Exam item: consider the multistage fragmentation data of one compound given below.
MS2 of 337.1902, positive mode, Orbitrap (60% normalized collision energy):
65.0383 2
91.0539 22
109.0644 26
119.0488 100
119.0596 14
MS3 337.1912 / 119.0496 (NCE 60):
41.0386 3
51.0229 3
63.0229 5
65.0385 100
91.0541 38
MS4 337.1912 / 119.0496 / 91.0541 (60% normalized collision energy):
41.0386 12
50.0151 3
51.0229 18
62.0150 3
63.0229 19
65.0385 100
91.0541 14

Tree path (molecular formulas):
C21H25N2O2+, minus C13H18N2O gives C8H7O+, minus CO gives C7H7+
Q: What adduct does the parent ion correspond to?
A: [M+H]+
Q: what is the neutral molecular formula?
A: C21H24N2O2
Q: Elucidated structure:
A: Cc1cccc(C(=O)N2CCCN(C(=O)c3cccc(C)c3)CC2)c1
Q: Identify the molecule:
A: 1,4-Bis(3-methylbenzoyl)-1,4-diazepane
